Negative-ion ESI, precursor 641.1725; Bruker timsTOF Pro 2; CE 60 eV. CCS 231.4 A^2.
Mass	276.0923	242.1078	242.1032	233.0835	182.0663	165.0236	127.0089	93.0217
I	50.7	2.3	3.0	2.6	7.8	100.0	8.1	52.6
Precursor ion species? [2M-H]-
Suggest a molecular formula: C13H15N5O3S
Which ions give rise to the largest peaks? 276.0923 C12H14N5OS-, 165.0236 C6H5N4S-
Molecular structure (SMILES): Cc1nc(-c2nnc[nH]2)sc1C(=O)N1CCCCC1C(=O)O
Title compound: (2R)-1-[4-methyl-2-(4H-1,2,4-triazol-3-yl)-1,3-thiazole-5-carbonyl]piperidine-2-carboxylic acid
